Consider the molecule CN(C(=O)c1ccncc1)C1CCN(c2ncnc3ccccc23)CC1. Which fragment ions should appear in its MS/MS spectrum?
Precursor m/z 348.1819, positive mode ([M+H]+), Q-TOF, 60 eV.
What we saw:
DOMINANT [above 30% of base peak] at m/z 158.0722.
INTERMEDIATE [5-30%] at m/z 78.0348, 106.0299, 129.0456, 131.0612, 157.0648, 184.0881.
MINOR [below 5%] at m/z 104.0503.
CCS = 186.5
